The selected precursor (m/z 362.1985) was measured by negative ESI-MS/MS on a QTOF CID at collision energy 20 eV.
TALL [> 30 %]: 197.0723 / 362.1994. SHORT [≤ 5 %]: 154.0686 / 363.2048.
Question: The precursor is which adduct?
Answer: [M-H]-
Question: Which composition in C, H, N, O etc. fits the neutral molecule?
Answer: C21H25N5O
Question: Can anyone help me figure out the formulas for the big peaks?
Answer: 197.0723 C12H9N2O-
Question: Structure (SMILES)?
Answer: Cc1cc(NC(=O)N2CCc3c(CC#N)cccc3C2)nn1C(C)C1CC1
